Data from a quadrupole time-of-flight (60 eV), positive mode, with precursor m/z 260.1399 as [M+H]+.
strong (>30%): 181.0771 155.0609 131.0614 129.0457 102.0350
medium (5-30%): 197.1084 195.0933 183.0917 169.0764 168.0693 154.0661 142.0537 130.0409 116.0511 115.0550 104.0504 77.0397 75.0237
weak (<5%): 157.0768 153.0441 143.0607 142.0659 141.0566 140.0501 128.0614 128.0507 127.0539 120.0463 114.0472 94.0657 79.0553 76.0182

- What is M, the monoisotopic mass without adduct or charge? 259.1321
- Identify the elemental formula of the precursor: C14H18N3O2+
- Dominant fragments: 183.0917 C12H11N2+, 181.0771 C12H9N2+, 169.0764 C11H9N2+, 168.0693 C11H8N2+, 155.0609 C10H7N2+, 131.0614 C8H7N2+, 129.0457 C8H5N2+, 102.0350 C7H4N+
- Assign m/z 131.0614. C8H7N2+
- Proposed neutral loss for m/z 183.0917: C2H7NO2
- Are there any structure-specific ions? 77.0397 = phenyl
- Best-fit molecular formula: C14H17N3O2
- RDB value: 8
- Present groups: amide; alcohol; aniline nitrogen; nitrile; benzene ring; piperidine
- Structure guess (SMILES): c1(N2CCCC(O)(CC(N)=O)C2)ccc(C#N)cc1
